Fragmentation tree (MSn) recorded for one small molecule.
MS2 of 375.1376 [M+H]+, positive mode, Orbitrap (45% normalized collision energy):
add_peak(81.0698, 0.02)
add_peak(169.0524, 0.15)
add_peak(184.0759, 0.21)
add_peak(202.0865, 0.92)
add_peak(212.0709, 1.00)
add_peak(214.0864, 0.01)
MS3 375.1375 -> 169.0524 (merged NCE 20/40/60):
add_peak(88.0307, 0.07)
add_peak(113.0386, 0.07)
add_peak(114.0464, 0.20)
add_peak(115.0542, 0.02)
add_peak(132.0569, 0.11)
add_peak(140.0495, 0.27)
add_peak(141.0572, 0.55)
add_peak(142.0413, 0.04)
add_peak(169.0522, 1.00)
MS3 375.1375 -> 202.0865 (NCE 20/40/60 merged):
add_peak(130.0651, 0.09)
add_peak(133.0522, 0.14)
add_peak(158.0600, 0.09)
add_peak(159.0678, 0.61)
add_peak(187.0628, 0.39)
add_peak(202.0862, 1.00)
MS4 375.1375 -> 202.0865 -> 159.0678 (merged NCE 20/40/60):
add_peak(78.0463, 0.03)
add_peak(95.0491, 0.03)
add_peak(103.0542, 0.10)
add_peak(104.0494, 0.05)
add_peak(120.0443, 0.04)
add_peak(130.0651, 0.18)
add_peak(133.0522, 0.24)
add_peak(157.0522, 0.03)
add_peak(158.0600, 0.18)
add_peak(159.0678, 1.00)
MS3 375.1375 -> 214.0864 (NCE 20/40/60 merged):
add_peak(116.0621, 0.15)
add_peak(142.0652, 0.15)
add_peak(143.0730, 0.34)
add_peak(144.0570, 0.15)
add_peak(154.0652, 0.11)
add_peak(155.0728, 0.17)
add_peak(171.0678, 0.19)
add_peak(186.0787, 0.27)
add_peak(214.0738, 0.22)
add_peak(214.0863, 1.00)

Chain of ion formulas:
C19H23N2O4S+ -(C6H11NO2S)-> C13H12NO2+
Q: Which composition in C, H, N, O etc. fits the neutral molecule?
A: C19H22N2O4S
Q: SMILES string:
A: COc1ccc(-c2cncc(C(=O)NCC3CCS(=O)(=O)CC3)c2)cc1
